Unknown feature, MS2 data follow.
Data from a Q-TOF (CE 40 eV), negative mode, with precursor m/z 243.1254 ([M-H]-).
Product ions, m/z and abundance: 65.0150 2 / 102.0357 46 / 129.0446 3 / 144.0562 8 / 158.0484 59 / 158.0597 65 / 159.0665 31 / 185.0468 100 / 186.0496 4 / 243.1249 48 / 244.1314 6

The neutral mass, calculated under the [M-H]- assumption, is 243.1254 + 1.0073 = 244.1327 Da.
Accurate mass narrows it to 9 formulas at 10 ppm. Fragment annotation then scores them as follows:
C5H18ClFN8 -0.1 ppm, 49%
C13H16N4O +1.1 ppm, 72%
C10H17FN4O2 -3.6 ppm, 14%
C8H16F4N4 +6.4 ppm, 20%
Highest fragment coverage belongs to C13H16N4O, which deviates by +1.1 ppm and has RDBE 8.
Working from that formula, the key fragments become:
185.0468 C9H5N4O-, loss of C4H10
144.0562 C8H6N3-, loss of C5H9NO
129.0446 C8H5N2-, loss of C5H10N2O
Assigned: 2,2-dimethyl-N-[3-(pyridin-4-yl)-1H-pyrazol-5-yl]propanamide / C13H16N4O / CC(C)(C)C(=O)Nc1cc(-c2ccncc2)n[nH]1
